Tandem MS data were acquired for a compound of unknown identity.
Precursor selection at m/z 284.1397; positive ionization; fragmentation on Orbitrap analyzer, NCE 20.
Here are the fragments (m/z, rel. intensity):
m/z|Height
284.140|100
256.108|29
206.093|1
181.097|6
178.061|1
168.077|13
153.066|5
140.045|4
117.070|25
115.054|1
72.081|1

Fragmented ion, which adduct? [M+H]+. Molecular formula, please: C16H17N3O2. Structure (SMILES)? CCOC(=O)c1cnc(NC2(c3ccccc3)CC2)nc1.
